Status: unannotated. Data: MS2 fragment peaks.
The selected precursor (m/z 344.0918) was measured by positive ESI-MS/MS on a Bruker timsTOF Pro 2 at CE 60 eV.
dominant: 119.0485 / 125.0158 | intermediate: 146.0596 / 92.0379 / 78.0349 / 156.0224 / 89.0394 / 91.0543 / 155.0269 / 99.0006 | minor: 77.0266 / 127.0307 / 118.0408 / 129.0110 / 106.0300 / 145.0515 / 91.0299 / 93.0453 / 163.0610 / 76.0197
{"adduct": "[M+H]+", "formula": "C16H14ClN5O2", "smiles": "COc1ccc(Cl)cc1CNC(=O)c1ccnc(-n2cncn2)c1"}
